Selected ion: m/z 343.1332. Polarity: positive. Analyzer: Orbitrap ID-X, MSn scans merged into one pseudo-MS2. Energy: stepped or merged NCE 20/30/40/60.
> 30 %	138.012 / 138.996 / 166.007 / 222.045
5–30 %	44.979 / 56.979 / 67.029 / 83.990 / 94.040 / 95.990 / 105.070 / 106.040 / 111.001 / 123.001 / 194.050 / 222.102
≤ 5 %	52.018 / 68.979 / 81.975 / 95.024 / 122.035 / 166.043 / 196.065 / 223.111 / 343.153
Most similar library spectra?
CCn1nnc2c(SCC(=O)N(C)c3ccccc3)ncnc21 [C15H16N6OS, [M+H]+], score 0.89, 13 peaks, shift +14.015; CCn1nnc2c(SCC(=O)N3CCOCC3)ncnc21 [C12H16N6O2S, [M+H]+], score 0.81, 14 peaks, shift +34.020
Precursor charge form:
[M+H]+
Formulas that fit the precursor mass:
C16H18N6OS (-1.0 ppm), C13H16F2N6O3 (+2.1 ppm), C20H19FO4 (-2.4 ppm), C13H19FN6O2S (-4.4 ppm), C13H24FO7P (+4.5 ppm); 38 CHNOPSFCl formulas within 5 ppm
Top-ranked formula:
C16H18N6OS
Fragment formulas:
222.045 C8H8N5OS+; 194.050 C7H8N5S+; 95.990 C4H2NS+; 83.990 C3H2NS+; 44.979 CHS+
Which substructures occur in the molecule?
amide, thioether, benzene ring, pyrimidine
Annotation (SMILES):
CCn1nnc2c(SCC(=O)NCCc3ccccc3)ncnc21
